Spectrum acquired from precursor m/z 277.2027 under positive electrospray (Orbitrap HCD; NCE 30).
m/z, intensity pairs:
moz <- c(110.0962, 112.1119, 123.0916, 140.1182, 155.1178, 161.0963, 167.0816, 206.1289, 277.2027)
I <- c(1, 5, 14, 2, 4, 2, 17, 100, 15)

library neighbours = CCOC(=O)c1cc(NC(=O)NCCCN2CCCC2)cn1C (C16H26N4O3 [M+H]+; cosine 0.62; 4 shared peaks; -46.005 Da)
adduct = [M+H]+
neutral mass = 276.1950
formula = C15H24N4O
smiles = CC(CNC(=O)c1ncc2n1CCCC2)N1CCCC1
